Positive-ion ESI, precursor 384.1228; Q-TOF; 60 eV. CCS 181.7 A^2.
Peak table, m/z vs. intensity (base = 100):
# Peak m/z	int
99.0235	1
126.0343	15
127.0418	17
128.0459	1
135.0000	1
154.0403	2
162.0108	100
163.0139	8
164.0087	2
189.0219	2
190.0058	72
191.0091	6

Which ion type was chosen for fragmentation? [M+H]+. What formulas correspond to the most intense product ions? 190.0058 C10H5ClNO+; 162.0108 C9H5ClN+; 127.0418 C9H5N+; 126.0343 C9H4N+. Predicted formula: C19H18ClN5O2. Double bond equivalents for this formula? 13. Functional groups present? amide; methoxy; aniline nitrogen; benzene ring; pyridine; piperazine; pyrimidine. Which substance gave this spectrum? 5-chloro-8-[4-(6-methoxypyrimidin-4-yl)piperazine-1-carbonyl]quinoline. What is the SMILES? COc1cc(N2CCN(C(=O)c3ccc(Cl)c4cccnc34)CC2)ncn1.
